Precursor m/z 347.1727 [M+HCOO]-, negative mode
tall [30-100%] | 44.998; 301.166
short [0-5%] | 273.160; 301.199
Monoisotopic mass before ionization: 302.1743
Which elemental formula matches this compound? C16H22N4O2
State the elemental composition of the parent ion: C17H23N4O4-
Assigned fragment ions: 301.166 C16H21N4O2-
Which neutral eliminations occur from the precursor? CH2O2 (formic acid from the adduct) to 301.166
Resolved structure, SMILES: C(=O)(c1cn(C(C)(C)C)nn1)N(C)C(C)c1cccc(O)c1
MS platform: Orbitrap ID-X
CE: 15% (normalized)
